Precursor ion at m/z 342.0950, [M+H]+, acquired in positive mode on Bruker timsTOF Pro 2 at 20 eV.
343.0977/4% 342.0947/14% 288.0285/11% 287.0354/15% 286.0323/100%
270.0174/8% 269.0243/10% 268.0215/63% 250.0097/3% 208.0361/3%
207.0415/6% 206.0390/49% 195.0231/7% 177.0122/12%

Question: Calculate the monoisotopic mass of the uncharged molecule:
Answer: 341.0868
Question: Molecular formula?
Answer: C14H19N3O3S2
Question: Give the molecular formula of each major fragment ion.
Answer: 286.0323 C10H12N3O3S2+, 268.0215 C10H10N3O2S2+, 206.0390 C9H8N3OS+, 177.0122 C8H5N2OS+
Question: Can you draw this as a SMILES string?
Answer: CC(C)(C)S(=O)(=O)CCNC(=O)c1cc(-c2cccs2)n[nH]1
Question: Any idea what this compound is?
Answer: N-[2-(2-methylpropane-2-sulfonyl)ethyl]-3-(thiophen-2-yl)-1H-pyrazole-5-carboxamide
